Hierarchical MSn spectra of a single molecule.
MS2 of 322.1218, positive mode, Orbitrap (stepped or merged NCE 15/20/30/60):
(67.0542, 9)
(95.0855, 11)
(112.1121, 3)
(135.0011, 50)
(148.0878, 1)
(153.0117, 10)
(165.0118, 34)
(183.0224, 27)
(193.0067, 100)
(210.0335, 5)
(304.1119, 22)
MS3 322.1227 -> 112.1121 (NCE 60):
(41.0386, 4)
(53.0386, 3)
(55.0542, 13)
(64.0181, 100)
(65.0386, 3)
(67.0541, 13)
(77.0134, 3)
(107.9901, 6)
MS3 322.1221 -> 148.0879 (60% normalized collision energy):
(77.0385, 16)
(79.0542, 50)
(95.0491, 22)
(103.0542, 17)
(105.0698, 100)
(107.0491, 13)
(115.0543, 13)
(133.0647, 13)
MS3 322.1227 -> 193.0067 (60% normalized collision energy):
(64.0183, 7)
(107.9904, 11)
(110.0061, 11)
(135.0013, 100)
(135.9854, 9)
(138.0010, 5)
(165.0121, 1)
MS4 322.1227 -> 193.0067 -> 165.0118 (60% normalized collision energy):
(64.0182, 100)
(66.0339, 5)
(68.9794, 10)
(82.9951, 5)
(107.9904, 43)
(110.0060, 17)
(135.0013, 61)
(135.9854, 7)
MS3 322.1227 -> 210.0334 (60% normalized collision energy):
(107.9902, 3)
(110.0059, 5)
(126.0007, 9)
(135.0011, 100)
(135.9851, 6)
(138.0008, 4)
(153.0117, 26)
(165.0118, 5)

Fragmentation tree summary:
C15H20N3O3S+ -(C8H6N2O3S)-> C7H14N+
C15H20N3O3S+ -(C7H15NO)-> C8H5N2O2S+ -(CO)-> C7H5N2OS+
C15H20N3O3S+ -(C7H12O)-> C8H8N3O2S+
ADDUCT: [M+H]+
FORMULA: C15H19N3O3S
SMILES: c1nc2sccc2c(=O)n1CC(=O)NCC1(O)CCCCC1
